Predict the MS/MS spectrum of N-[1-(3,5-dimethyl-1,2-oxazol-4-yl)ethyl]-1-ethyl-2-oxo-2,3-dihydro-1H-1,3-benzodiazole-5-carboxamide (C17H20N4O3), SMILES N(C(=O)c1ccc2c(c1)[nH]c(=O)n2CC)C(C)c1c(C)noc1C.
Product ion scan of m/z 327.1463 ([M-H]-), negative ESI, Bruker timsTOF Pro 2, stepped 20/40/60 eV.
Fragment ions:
strong (>30%): 327.1447 [C17H19N4O3-]
medium (5-30%): 132.0326 [C7H4N2O-] 133.0392 [C7H5N2O-] 160.0641 [C9H8N2O-] 161.0726 [C9H9N2O-] 186.0700 204.0762 [C10H10N3O2-] 204.0826 229.0849 299.1153 [C15H15N4O3-]
weak (<5%): 158.0403 172.0881 [C10H10N3-] 202.0602 269.0700
CCS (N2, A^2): 204.3
